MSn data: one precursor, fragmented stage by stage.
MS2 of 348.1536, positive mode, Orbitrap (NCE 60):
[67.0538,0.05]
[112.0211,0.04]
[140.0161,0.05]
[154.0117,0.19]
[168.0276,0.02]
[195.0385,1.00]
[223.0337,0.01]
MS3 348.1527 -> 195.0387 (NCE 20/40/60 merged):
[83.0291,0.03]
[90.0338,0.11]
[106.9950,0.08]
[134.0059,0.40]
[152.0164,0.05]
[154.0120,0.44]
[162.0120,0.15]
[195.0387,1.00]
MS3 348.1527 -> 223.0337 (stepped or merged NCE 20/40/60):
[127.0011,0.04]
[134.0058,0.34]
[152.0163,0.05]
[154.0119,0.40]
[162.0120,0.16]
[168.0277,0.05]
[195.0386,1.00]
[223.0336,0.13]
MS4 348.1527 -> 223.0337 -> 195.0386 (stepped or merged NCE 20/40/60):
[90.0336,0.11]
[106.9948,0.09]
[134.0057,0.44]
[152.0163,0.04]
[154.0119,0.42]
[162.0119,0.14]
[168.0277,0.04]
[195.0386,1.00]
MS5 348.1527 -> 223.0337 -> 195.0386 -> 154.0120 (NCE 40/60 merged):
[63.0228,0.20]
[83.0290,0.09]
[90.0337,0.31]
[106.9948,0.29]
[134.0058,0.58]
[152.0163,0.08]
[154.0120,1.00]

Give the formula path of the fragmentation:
C18H23FN3OS+ -(C9H15NO)-> C9H8FN2S+
C18H23FN3OS+ -(C8H15N)-> C10H8FN2OS+ -(CO)-> C9H8FN2S+ -(C2H3N)-> C7H5FNS+
{"adduct": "[M+H]+", "formula": "C18H22FN3OS", "smiles": "CN(CC(=O)NCCC1=CCCCC1)c1nc2c(F)cccc2s1"}
